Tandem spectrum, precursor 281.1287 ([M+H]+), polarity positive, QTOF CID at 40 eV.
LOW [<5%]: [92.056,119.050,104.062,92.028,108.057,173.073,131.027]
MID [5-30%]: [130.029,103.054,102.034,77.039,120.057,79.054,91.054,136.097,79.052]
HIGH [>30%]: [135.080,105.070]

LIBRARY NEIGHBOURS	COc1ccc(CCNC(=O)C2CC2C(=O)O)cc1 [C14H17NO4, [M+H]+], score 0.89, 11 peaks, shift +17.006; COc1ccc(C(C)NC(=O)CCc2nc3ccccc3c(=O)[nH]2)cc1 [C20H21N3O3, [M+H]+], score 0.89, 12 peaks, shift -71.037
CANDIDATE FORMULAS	C17H16N2O2 (+0.9 ppm), C9H17F5N2O2 (+1.4 ppm), C7H17FN8OS (-5.7 ppm); 25 CHNOPSFCl formulas within 10 ppm
FORMULA	C17H16N2O2
DIAGNOSTIC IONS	91.054 = benzyl/tropylium; 77.039 = phenyl
RDBE	11
SMILES	COc1ccc(CCNC(=O)c2ccc(C#N)cc2)cc1
